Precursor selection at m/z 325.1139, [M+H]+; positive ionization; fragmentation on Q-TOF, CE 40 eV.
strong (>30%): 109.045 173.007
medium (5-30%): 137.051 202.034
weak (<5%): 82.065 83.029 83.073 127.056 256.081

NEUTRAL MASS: 324.1056
CANDIDATE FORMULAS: C14H17FN4O2S (+3.1 ppm), C11H21N2O7P (-6.2 ppm), C8H17ClF4N6O (-6.9 ppm), C11H13FN8O3 (-8.8 ppm), C10H21Cl2F3N4 (-9.0 ppm); 63 CHNOPSFCl formulas within 10 ppm
FORMULA: C14H17FN4O2S
FRAGMENTS: 202.034 C8H9FNO2S+; 173.007 C7H6FO2S+; 109.045 C7H6F+
SMILES: C1CC(n2ccnn2)CN(S(=O)(=O)c2ccc(F)c(C)c2)C1
